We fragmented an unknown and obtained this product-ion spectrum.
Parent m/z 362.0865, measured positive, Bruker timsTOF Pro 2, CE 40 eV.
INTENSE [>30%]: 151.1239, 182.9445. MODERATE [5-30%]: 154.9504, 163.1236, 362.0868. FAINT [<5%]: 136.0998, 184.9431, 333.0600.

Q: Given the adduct [M+H]+, what is the neutral mass? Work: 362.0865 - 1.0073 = 361.0792 Da.
Allowing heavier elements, C17H20BrN3O fits at +0.7 ppm (RDBE 9).
Annotated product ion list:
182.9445 C7H4BrO+, loss of C10H17N3
163.1236 C10H15N2+, loss of C7H6BrNO
154.9504 C6H4Br+, loss of C11H17N3O
151.1239 C9H15N2+, loss of C8H6BrNO
Substructure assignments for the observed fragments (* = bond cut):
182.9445 *C(=O)c1cccc(Br)c1
163.1236 *CCc1c(C*)nc(C(C)C)n1C
154.9504 *c1cccc(Br)c1
Conclusion: 5-(3-bromobenzoyl)-1-methyl-2-(propan-2-yl)-1H,4H,5H,6H,7H-imidazo[4,5-c]pyridine, C17H20BrN3O, CC(C)c1nc2c(n1C)CCN(C(=O)c1cccc(Br)c1)C2.
